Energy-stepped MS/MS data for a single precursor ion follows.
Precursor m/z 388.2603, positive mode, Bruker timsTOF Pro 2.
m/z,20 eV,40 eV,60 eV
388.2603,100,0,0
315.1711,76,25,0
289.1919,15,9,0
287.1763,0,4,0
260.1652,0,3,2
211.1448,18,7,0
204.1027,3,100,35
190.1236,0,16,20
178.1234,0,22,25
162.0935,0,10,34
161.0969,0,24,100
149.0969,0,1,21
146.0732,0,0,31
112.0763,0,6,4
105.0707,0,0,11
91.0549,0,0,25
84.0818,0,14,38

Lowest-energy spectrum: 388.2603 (C22H34N3O3+) on top. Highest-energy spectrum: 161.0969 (C11H13O+) on top.
{"adduct": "[M+H]+", "fragments": "315.1711 C18H23N2O3+; 289.1919 C17H25N2O2+; 211.1448 C11H19N2O2+; 204.1027 C12H14NO2+; 190.1236 C12H16NO+; 178.1234 C11H16NO+; 162.0935 C10H12NO+; 161.0969 C11H13O+", "formula": "C22H33N3O3", "smiles": "COc1cccc2c1CCN(C(=O)C1CCCN(C(=O)NCC(C)C)C1)CC2"}
